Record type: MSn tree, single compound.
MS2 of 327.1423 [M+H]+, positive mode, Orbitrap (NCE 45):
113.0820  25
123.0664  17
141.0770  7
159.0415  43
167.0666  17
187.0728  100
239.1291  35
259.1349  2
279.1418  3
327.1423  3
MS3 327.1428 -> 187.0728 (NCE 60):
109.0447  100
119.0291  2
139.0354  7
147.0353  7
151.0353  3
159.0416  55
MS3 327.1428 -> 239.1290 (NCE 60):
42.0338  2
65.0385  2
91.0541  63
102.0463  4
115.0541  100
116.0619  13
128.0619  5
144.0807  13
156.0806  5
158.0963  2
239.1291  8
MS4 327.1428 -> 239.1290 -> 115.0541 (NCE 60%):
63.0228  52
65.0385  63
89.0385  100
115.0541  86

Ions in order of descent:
C15H18F3N4O+ -(C5H8N4O)-> C10H10F3+
C15H18F3N4O+ -(CH3F3O)-> C14H15N4+ -(C5H8N4)-> C9H7+
FORMULA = C15H17F3N4O
NAME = N-(1,5-dimethyl-1H-1,2,4-triazol-3-yl)-2-methyl-2-[3-(trifluoromethyl)phenyl]propanamide
SMILES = FC(F)(F)c1cccc(C(C)(C)C(=O)Nc2nc(C)n(C)n2)c1
